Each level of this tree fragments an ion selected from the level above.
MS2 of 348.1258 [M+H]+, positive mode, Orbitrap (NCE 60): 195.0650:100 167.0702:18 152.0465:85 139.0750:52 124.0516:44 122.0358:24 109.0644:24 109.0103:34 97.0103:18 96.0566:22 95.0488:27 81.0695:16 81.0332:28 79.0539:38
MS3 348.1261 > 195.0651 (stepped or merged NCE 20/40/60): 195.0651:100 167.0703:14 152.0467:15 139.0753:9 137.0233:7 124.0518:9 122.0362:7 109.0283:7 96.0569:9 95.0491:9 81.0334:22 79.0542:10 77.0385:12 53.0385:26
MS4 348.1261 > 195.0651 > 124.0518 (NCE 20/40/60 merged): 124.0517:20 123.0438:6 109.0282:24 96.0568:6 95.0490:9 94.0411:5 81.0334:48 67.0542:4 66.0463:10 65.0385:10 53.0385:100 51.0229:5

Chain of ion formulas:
C18H22NO4S+ -(C8H11NS)-> C10H11O4+ -(C3H3O2)-> C7H8O2+
Formula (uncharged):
C18H21NO4S
Suggested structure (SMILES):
COc1cc(C(=O)NCC2(c3cccs3)CC2)cc(OC)c1OC
